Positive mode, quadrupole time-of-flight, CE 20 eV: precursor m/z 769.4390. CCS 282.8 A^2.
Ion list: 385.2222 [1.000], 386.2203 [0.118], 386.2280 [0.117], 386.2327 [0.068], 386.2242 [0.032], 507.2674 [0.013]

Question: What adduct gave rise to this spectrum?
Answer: [2M+H]+
Question: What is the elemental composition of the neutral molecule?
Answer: C21H28N4O3
Question: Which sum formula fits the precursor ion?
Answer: C42H57N8O6+
Question: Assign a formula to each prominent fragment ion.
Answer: 385.2222 C21H29N4O3+
